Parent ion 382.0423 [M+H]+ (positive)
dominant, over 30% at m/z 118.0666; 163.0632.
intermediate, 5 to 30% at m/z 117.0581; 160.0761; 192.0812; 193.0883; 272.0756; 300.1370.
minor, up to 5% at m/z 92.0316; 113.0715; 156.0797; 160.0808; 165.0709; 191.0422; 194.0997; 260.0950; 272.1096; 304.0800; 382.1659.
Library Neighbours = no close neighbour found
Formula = C16H15NO6S2
Fragments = 118.0666 C8H8N+; 117.0581 C8H7N+
Rdbe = 10
Smiles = CS(=O)(=O)c1ccccc1S(=O)(=O)N1c2ccccc2CC1C(=O)O
Instrument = Bruker timsTOF Pro 2
Collision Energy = 20/40/60 eV combined
Ccs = 183.7
